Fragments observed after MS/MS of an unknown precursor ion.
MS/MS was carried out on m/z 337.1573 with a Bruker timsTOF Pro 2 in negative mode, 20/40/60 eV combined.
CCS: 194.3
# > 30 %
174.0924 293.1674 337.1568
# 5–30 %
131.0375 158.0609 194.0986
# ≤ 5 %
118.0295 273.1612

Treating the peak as [M-H]- leaves a neutral of 337.1573 + 1.0073 = 338.1646 Da.
Formula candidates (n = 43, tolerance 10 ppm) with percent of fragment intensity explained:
C10H23FN8O2S -0.9 ppm, 95%
C17H23FN2O4 +1.2 ppm, 100%
C20H22N2O3 +4.5 ppm, 100%
C10H20F2N8O3 +5.7 ppm, 99%
C14H23N6O2P +7.6 ppm, 100%
While C17H23FN2O4 and C20H22N2O3 explain an equal share of the peaks, the assignment goes to C17H23FN2O4 (+1.2 ppm, RDBE 7).
Identify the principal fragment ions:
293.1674 C16H22FN2O2-, loss of carbon dioxide (CO2)
273.1612 C16H21N2O2-, loss of CHFO2
194.0986 C11H13FNO-, loss of C6H9NO3
174.0924 C11H12NO-, loss of C6H10FNO3
158.0609 C10H8NO-, loss of C7H14FNO3
131.0375 C8H5NO-, loss of C9H17FNO3
Which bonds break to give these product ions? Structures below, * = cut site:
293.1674 *C(NC(=O)c1ccc(NC(=O)CC(C)C)c(F)c1)C(C)C
273.1612 *c1cc(C(=O)NC(*)C(C)C)ccc1NC(=O)CC(C)C
194.0986 *c1ccc(NC(=O)CC(C)C)c(F)c1
174.0924 *c1ccc(NC(=O)CC(C)C)c(*)c1
The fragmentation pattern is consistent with CC(C)CC(=O)Nc1ccc(C(=O)NC(C(=O)O)C(C)C)cc1F, formula C17H23FN2O4.
